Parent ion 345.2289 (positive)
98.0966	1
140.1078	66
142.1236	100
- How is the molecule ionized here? [M+H]+
- What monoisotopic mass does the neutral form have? 344.2212
- Formulas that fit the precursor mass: C19H28N4O2 (+1.2 ppm), C14H29ClN8 (+3.6 ppm), C14H28F4N4O (+4.9 ppm); 23 CHNOPSFCl formulas within 10 ppm
- Candidate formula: C19H28N4O2
- In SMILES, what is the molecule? CC(c1nnc(-c2ccccc2)o1)N(C)CC1CCN(CCO)CC1
- Which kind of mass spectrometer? Bruker timsTOF Pro 2
- Collision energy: 40 eV
- Collision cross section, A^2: 182.9
